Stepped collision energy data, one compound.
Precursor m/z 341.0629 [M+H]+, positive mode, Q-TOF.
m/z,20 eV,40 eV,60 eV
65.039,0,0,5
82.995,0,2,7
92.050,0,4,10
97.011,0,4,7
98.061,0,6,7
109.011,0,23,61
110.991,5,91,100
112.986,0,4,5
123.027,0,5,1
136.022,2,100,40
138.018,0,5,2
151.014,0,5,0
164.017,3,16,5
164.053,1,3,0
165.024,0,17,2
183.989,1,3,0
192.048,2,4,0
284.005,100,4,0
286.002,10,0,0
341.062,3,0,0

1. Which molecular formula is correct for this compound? C14H16N2O4S2
2. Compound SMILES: CC(C(=O)NC1CC1)S(=O)(=O)Cc1cc(-c2cccs2)on1
3. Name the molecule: N-cyclopropyl-2-{[5-(thiophen-2-yl)-1,2-oxazol-3-yl]methanesulfonyl}propanamide
